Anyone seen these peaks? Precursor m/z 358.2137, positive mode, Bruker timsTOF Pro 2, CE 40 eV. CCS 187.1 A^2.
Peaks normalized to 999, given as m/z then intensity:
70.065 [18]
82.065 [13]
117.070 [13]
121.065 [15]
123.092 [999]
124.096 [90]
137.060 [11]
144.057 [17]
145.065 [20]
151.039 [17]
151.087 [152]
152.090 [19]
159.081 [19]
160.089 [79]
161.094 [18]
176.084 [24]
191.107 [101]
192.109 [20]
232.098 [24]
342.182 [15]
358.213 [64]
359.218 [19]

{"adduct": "[M+H]+", "formula": "C20H27N3O3", "smiles": "COc1ccc(C2CCCN2C(=O)Cc2c(C)nn(C)c2C)cc1OC"}
